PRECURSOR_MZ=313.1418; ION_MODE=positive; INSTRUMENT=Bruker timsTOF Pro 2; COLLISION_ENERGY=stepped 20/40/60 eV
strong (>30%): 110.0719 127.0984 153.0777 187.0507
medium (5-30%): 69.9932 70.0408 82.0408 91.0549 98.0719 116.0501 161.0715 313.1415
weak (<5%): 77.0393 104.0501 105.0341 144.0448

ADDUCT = [M+H]+
FORMULA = C15H16N6O2
NAME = 3-[(4-ethyl-4H-1,2,4-triazol-3-yl)methyl]-1-(5-phenyl-1,2-oxazol-3-yl)urea
SMILES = CCn1cnnc1CNC(=O)Nc1cc(-c2ccccc2)on1
